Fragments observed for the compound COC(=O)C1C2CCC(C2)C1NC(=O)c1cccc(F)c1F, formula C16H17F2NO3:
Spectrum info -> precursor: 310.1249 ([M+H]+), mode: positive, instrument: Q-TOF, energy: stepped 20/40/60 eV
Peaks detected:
strong (>30%): 93.034 [C6H5O+] 121.065 [C8H9O+] 141.015 [C7H3F2O+] 278.099 [C15H14F2NO2+]
medium (5-30%): 93.070 [C7H9+] 113.021 [C6H3F2+]
weak (<5%): 65.040 77.039 91.052 91.056
